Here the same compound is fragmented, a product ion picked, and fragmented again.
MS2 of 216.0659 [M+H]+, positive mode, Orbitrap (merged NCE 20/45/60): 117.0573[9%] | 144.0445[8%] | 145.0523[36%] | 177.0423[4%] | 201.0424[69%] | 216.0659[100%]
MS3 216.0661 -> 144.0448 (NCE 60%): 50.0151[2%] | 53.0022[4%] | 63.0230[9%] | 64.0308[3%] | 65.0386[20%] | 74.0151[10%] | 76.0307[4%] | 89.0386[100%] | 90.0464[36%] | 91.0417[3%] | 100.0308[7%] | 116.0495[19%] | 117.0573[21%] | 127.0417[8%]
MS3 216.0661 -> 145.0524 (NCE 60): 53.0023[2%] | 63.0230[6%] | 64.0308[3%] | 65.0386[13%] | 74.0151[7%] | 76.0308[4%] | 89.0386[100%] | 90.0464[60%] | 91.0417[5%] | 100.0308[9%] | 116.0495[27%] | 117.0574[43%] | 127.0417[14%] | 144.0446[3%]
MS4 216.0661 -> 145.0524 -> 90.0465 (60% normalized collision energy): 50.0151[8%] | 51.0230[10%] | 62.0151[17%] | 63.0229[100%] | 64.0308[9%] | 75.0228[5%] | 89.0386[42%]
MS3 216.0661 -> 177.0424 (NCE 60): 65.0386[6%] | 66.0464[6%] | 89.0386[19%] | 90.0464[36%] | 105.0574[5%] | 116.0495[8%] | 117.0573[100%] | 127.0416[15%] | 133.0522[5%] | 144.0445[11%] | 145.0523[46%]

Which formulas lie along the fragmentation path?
C12H10NO3+ -(C3H3)-> C9H7NO3+
Question: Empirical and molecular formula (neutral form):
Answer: C12H9NO3
Question: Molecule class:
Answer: Organoheterocyclic compounds > Quinolines and derivatives > Furanoquinolines
Question: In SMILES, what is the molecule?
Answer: COc1c2ccoc2nc2c(O)cccc12
Question: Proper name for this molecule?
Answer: Robustine
Question: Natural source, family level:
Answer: Rutaceae
